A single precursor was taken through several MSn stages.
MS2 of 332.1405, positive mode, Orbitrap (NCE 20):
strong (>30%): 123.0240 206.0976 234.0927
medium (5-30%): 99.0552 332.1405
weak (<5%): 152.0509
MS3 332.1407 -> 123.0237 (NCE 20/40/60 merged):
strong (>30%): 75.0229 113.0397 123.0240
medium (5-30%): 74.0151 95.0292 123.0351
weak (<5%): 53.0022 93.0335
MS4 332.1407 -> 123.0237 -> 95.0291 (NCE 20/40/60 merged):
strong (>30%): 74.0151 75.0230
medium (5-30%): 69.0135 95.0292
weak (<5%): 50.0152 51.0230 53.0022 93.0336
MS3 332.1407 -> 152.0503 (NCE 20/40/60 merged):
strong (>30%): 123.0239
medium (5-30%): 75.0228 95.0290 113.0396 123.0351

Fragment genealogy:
C17H19FN3O3+ -(C10H15N3O2)-> C7H4FO+ -(CO)-> C6H4F+
C17H19FN3O3+ -(C9H12N2O2)-> C8H7FNO+
1. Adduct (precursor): [M+H]+
2. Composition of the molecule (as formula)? C17H18FN3O3
3. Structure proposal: Cc1cc(NC(=O)C2CCN(C(=O)c3ccccc3F)CC2)no1
